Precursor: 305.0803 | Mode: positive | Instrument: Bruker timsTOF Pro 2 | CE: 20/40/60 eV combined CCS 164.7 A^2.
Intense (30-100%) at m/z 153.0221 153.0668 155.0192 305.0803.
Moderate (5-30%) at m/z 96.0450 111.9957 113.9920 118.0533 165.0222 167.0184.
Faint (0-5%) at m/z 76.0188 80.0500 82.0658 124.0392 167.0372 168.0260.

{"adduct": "[M+H]+", "neutral_mass": "304.0727", "precursor_ion": "C14H14ClN4O2+", "fragments": "165.0222 C8H6ClN2+; 153.0221 C7H6ClN2+; 96.0450 C5H6NO+", "formula": "C14H13ClN4O2", "rdbe": "10", "groups": "imide, tertiary amine, pyridine, pyrrolidine, imidazole, aryl chloride", "smiles": "O=C1NC(=O)C2CN(Cc3cnc4ccc(Cl)cn34)CC12", "name": "(3aR,6aS)-5-({6-chloroimidazo[1,2-a]pyridin-3-yl}methyl)-octahydropyrrolo[3,4-c]pyrrole-1,3-dione"}
